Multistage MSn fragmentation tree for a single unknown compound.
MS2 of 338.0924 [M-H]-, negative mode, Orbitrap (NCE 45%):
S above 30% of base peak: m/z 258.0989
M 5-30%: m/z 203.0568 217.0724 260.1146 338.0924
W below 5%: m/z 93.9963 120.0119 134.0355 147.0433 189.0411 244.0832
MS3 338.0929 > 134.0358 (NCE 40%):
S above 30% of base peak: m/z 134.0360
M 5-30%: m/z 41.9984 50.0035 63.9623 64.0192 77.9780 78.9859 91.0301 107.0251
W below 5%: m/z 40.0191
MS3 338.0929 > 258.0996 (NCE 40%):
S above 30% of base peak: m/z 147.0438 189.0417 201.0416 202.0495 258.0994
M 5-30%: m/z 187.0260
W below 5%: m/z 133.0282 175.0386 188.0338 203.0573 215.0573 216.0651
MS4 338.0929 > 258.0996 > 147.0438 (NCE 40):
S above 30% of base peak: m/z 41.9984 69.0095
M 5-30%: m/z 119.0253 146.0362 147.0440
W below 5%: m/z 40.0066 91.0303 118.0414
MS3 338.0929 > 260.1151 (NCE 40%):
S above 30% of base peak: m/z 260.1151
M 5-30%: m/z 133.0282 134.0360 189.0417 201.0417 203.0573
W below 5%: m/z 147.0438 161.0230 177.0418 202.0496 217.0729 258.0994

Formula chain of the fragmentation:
C13H16N5O4S- -(C7H12N2O3S)-> C6H4N3O-
C13H16N5O4S- -(CH4O2S)-> C12H12N5O2-
C13H16N5O4S- -(CH2O2S)-> C12H14N5O2-
From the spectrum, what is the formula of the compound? C13H17N5O4S
Write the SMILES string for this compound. c12cc(C(=O)N3CCN(S(C)(=O)=O)C(C)C3)cnc1[nH]c(=O)[nH]2
